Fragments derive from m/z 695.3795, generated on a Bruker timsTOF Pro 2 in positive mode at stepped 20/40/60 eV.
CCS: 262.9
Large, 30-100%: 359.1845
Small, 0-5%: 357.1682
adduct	[2M+Na]+
neutral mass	336.1950
formula	C20H24N4O
precursor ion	C40H48N8NaO2+
fragments	359.1845 C20H24N4NaO+
